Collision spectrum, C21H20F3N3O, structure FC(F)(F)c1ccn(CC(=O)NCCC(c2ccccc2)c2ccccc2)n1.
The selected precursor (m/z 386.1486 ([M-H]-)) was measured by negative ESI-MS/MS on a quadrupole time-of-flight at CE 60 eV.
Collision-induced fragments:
• 68.9966, 13 = CF3-
• 82.0102, 31
• 89.0150, 21 = C5HN2-
• 109.0212, 18 = C5H2FN2-
• 129.0274, 100 = C5H3F2N2-
• 135.0181, 22 = C4H2F3N2-
CCS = 195.8
